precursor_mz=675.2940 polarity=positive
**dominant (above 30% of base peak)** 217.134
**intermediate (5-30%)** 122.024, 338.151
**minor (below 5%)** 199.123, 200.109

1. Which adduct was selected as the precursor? [2M+H]+
2. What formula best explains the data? C19H19N3O3
3. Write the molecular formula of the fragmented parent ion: C38H39N6O6+
4. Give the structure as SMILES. O=C1Nc2ccccc2C1C1CCN(C(=O)c2cccnc2O)CC1
5. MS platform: Bruker timsTOF Pro 2
6. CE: 60 eV
7. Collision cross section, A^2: 257.8
